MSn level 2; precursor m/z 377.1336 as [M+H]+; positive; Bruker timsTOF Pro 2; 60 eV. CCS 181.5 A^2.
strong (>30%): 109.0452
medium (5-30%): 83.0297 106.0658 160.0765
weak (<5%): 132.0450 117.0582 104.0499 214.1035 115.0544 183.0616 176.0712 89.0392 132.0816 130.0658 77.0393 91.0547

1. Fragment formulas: 109.0452 C7H6F+, 104.0499 C7H6N+
2. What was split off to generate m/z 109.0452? C12H16N2O3S
3. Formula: C19H21FN2O3S
4. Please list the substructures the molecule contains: lactam, sulfonamide, benzene ring, aryl fluoride
5. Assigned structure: C1CCC(=O)N1c1ccc(S(=O)(=O)N(CC)Cc2cccc(F)c2)cc1
